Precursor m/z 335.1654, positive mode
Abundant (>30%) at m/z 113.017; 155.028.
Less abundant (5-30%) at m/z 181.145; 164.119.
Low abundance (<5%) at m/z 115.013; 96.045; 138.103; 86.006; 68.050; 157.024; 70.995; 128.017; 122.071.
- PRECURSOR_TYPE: [M+H]+
- Suggest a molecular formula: C15H22N6OS
- In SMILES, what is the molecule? CC(=O)Nc1nc(CNC2CCc3nc(C(C)C)nn3C2)cs1
- Instrument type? Bruker timsTOF Pro 2
- Energy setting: 40 eV
- Collision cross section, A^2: 172.5
